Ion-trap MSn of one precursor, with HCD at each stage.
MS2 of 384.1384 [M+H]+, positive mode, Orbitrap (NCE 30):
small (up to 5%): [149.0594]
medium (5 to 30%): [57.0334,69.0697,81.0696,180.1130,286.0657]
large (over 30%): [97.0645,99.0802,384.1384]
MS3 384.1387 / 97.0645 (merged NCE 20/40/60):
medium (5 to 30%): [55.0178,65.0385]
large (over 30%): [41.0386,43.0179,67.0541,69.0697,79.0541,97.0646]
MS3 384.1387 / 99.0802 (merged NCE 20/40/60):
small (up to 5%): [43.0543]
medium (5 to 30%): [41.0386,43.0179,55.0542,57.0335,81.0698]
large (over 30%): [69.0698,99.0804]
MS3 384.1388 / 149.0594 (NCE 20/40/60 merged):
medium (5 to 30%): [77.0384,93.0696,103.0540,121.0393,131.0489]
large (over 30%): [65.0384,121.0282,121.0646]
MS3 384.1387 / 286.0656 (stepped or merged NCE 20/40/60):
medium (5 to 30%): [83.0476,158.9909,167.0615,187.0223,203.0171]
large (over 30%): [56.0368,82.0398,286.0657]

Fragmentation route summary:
C17H23FN3O4S+, minus C11H14FN3O3S gives C6H9O+
C17H23FN3O4S+, minus C11H12FN3O3S gives C6H11O+
C17H23FN3O4S+, minus C6H10O gives C11H13FN3O3S+
Formula:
C17H22FN3O4S
Translate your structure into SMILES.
CCOc1ccc(S(=O)(=O)Nc2cnn(CC3CCOCC3)c2)cc1F
